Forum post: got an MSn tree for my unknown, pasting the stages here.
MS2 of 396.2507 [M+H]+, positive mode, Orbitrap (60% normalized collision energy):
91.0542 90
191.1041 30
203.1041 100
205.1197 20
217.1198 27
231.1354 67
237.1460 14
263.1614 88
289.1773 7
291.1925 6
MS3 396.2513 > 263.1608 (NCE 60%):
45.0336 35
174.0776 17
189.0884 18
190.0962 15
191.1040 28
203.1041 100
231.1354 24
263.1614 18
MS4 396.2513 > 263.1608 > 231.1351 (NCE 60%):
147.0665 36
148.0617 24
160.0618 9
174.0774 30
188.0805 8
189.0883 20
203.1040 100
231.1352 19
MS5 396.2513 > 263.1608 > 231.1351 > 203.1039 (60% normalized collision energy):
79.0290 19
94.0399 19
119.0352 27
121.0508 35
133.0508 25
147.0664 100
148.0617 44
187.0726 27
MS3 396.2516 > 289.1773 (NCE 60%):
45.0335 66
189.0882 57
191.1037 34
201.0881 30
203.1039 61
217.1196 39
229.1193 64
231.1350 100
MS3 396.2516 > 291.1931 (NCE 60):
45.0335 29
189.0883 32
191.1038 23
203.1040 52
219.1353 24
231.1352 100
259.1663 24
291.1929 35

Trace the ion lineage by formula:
C21H30N7O+ -(C9H11N)-> C12H19N6O+ -(CH4O)-> C11H15N6+ -(C2H4)-> C9H11N6+
C21H30N7O+ -(C7H9N)-> C14H21N6O+
C21H30N7O+ -(C7H7N)-> C14H23N6O+
- Composition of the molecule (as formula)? C21H29N7O
- Identify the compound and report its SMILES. COCCCNc1nc(N2CCN(Cc3ccccc3)CC2)nc2c1cnn2C
